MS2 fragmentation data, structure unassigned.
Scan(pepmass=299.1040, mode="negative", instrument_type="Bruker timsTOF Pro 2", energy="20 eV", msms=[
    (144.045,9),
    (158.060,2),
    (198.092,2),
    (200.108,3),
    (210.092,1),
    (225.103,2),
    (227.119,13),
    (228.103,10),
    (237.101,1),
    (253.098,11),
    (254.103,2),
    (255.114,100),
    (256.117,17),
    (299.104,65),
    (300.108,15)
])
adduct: [M-H]-
precursor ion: C16H15N2O4-
formula: C16H16N2O4
rdbe: 10
smiles: O=C(O)C1CCCCN1C(=O)c1cccc(-c2cnco2)c1
name: 1-[3-(1,3-oxazol-5-yl)benzoyl]piperidine-2-carboxylic acid
